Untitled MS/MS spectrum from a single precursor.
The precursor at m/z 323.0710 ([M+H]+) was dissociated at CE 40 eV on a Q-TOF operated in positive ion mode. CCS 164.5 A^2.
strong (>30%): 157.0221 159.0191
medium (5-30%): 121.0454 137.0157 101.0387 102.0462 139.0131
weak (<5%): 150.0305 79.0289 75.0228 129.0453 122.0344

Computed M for [M+H]+: 323.0710 - 1.0073 = 322.0637
Even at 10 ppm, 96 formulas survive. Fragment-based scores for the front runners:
C14H12ClFN4O2 +1.4 ppm, 100%
C13H12FN4O3P +1.9 ppm, 100%
C12H11FN6O2S -3.4 ppm, 100%
C12H8F2N6O3 +3.5 ppm, 100%
C10H10F4N6S +4.2 ppm, 100%
Tied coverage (C14H12ClFN4O2 / C12H8F2N6O3). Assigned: C14H12ClFN4O2 | +1.4 ppm | RDBE 10
Annotated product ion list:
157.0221 C8H7ClF+, loss of C6H6N4O2
150.0305 C6H4N3O2+, loss of C8H9ClFN
137.0157 C8H6Cl+, loss of C6H7FN4O2
121.0454 C8H6F+, loss of C6H7ClN4O2
101.0387 C8H5+, loss of C6H8ClFN4O2
This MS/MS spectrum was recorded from c1(F)ccc(CCNC(=O)c2nccnc2C(N)=O)c(Cl)c1, which has the formula C14H12ClFN4O2.
